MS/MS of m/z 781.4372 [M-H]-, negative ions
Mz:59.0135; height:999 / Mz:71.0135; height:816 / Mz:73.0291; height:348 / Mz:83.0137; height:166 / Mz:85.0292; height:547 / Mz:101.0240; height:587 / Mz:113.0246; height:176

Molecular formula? C41H66O14. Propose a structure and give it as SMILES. CC(=CCCC(C)C1CC(O)C2(C)C3CCC4C(C)(C)C(OC5OCC(O)C(O)C5OC5OC(CO)C(O)C(O)C5O)CCC45CC35CC(O)C12C)C(=O)O. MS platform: Orbitrap ID-X. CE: NCE 60%.
